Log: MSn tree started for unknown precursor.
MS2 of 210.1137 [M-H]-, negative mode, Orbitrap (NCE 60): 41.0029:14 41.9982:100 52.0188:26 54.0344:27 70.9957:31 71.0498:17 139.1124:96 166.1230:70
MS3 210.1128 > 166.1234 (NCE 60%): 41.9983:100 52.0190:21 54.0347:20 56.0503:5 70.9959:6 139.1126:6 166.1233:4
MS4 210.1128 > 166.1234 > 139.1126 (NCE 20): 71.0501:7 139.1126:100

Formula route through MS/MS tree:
C11H16NO3- -(CO2)-> C10H16NO- -(CHN)-> C9H15O-
Write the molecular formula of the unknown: C11H17NO3
Top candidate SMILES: C1CCC(C(=O)N2CC(C(=O)O)C2)CC1
